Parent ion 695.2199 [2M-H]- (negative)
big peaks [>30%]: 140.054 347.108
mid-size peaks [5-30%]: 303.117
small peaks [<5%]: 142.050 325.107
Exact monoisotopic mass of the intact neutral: 348.1144. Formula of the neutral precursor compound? C17H20N2O4S. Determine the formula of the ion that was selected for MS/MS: C34H39N4O8S2-. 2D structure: COc1ccc(CNC(=O)Cc2csc(C(C)C)n2)cc1C(=O)O. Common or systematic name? 2-methoxy-5-({2-[2-(propan-2-yl)-1,3-thiazol-4-yl]acetamido}methyl)benzoic acid. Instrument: Bruker timsTOF Pro 2. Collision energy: 40 eV. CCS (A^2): 253.5.
